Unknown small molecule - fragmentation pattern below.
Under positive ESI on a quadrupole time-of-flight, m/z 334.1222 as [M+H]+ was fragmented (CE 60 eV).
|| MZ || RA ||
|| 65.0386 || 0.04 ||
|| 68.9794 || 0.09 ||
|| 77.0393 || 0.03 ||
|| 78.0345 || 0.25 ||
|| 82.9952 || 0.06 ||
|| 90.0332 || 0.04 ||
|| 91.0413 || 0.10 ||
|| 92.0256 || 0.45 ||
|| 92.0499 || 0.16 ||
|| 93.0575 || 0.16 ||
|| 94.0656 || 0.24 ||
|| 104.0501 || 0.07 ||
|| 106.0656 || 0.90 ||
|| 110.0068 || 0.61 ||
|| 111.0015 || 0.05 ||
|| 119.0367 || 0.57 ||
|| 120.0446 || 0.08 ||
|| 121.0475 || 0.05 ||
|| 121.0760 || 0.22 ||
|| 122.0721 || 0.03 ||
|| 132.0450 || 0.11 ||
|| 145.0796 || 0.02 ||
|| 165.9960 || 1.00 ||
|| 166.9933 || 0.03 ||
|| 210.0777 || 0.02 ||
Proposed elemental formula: C16H19N3O3S
Give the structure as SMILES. CCS(=O)(=O)Nc1ccccc1C(=O)NCCc1ccccn1
